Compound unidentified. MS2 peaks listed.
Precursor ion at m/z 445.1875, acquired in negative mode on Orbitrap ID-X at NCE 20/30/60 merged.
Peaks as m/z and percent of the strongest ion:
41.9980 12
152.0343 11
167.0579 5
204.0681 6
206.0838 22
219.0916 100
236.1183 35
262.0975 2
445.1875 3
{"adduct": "[M-H]-", "formula": "C25H26N4O4", "smiles": "COc1cc(NC(=O)NCC(c2cccnc2)c2c[nH]c3ccccc23)cc(OC)c1OC", "name": "1-[2-(1H-INDOL-3-YL)-2-(PYRIDIN-3-YL)ETHYL]-3-(3,4,5-TRIMETHOXYPHENYL)UREA"}
